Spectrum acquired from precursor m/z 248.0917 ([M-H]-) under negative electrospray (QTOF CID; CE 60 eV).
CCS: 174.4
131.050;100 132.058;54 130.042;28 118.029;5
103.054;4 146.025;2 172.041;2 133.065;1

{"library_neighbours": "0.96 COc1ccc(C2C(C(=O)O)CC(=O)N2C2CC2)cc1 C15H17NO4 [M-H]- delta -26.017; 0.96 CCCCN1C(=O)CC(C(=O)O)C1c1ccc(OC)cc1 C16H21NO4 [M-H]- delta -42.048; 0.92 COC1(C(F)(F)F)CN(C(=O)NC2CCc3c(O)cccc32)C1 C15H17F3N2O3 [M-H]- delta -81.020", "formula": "C13H15NO4", "groups": "carboxylic acid; lactam; methoxy; benzene ring", "smiles": "COc1ccc(C2C(C(=O)O)CC(=O)N2C)cc1"}
